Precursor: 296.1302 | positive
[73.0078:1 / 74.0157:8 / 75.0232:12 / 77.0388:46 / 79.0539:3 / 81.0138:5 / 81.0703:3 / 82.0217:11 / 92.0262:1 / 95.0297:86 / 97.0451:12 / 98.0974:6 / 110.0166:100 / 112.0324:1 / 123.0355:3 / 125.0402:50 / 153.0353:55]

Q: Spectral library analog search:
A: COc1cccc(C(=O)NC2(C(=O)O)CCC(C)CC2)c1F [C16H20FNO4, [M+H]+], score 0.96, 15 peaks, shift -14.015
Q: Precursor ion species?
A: [M+H]+
Q: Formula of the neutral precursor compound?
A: C15H18FNO4
Q: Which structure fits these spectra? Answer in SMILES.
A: COc1cccc(C(=O)NC2(C(=O)O)CCCCC2)c1F
Q: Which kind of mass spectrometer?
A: Bruker timsTOF Pro 2
Q: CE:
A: 60 eV
Q: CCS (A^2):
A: 164.0
